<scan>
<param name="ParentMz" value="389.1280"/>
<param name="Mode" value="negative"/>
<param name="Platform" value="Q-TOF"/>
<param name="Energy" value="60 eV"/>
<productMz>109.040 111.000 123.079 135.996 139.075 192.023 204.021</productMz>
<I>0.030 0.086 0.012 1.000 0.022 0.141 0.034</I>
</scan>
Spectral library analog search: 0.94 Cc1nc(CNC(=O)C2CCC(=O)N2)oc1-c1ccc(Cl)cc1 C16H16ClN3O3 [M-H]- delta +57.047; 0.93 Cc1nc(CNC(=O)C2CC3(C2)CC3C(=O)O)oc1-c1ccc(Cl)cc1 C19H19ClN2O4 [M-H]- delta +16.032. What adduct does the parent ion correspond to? [M-H]-. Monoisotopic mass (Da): 390.1346. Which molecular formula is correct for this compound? C20H23ClN2O4. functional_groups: carboxylic acid; amide; benzene ring; aryl chloride. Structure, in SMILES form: Cc1nc(CNC(=O)CC2CCC(C(=O)O)CC2)oc1-c1ccc(Cl)cc1. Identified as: 4-[({[5-(4-chlorophenyl)-4-methyl-1,3-oxazol-2-yl]methyl}carbamoyl)methyl]cyclohexane-1-carboxylic acid.
